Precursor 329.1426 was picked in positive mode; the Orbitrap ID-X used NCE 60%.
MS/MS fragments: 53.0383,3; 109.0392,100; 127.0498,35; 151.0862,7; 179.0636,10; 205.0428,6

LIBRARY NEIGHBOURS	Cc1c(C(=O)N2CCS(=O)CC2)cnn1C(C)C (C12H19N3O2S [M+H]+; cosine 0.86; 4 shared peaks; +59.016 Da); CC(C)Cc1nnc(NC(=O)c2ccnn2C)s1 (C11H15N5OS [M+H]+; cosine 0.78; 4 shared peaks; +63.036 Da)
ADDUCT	[M+H]+
FORMULA	C17H20N4OS
PRECURSOR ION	C17H21N4OS+
GROUPS	amide, benzene ring, pyrazole, thiazole
SMILES	Cc1cc(C(=O)Nc2nc3c(C)ccc(C)c3s2)n(C(C)C)n1
